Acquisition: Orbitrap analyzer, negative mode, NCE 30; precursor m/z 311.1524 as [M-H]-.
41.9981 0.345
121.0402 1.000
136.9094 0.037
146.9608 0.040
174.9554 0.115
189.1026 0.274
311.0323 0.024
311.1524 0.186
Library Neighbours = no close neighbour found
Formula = C17H20N4O2
Fragments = 189.1026 C11H13N2O-; 121.0402 C6H5N2O-; 41.9981 CNO-
Smiles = CCN(CC)c1ccc(C=NNC(=O)c2ccncc2)c(O)c1
